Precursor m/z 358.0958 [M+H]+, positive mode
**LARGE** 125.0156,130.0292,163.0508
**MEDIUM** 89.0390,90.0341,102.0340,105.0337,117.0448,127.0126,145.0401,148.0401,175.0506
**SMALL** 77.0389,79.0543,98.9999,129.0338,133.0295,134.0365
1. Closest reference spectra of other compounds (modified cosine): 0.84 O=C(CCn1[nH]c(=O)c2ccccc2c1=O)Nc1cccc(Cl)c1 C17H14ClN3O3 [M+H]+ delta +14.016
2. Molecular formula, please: C18H16ClN3O3
3. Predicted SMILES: c1cccc2c(=O)n(CCC(=O)NCc3cccc(Cl)c3)[nH]c(=O)c12
4. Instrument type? Bruker timsTOF Pro 2
5. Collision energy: 60 eV
6. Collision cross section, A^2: 183.6
